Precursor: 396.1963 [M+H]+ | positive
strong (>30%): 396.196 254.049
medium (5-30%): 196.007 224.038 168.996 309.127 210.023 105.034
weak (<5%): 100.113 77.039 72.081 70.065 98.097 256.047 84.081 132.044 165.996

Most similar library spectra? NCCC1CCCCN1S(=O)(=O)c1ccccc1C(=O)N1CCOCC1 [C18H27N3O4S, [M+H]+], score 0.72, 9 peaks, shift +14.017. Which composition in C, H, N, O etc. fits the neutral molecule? C19H29N3O4S. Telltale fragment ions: 105.034 = benzoyl; 77.039 = phenyl. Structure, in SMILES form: CCC1CN(C)CCCN1S(=O)(=O)c1ccccc1C(=O)N1CCOCC1. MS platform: Bruker timsTOF Pro 2. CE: 20/40/60 eV combined. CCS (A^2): 185.2.
